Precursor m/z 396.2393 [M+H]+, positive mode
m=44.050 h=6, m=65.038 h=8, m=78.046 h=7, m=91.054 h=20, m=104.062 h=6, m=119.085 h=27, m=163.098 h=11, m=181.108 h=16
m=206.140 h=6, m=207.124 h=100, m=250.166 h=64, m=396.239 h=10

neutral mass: 395.2321
formula: C22H29N5O2
precursor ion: C22H30N5O2+
fragments: 250.166 C12H20N5O+; 207.124 C10H15N4O+; 181.108 C8H13N4O+; 119.085 C9H11+; 91.054 C7H7+
diagnostic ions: 91.054 = benzyl/tropylium
smiles: CCc1cccc(CC(=O)N2CCN(c3cc(N4CCOCC4)ncn3)CC2)c1
instrument: Orbitrap ID-X, MSn scans merged into one pseudo-MS2
collision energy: merged NCE 20/40/45/60
